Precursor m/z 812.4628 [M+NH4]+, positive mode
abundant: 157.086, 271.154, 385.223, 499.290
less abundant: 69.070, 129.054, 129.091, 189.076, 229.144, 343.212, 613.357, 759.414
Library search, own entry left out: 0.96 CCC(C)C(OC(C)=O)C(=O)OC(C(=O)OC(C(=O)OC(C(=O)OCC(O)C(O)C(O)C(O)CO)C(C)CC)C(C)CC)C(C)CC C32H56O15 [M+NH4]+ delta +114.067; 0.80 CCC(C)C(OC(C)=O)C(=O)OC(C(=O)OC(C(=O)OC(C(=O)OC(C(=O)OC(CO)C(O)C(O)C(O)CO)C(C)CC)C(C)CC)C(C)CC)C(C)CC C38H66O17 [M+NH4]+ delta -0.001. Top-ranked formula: C38H66O17. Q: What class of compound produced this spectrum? Hexacarboxylic acids and derivatives. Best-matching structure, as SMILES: CCC(C)C(OC(C)=O)C(=O)OC(C(=O)OC(C(=O)OC(C(=O)OC(C(=O)OCC(O)C(O)C(O)C(O)CO)C(C)CC)C(C)CC)C(C)CC)C(C)CC. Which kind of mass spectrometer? Orbitrap ID-X. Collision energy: 15% (normalized).
